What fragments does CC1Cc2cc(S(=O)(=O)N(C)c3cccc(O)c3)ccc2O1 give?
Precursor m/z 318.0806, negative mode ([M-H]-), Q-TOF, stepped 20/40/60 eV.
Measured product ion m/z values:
small, ≤ 5 %	133.0665 [C9H9O-] 197.0342 197.9947 224.0847
medium, 5–30 %	120.0452 [C7H6NO-] 161.0805 197.0284 [C9H9O3S-]
large, > 30 %	132.0579 [C9H8O-] 148.0524 196.0202 318.0804 [C16H16NO4S-]
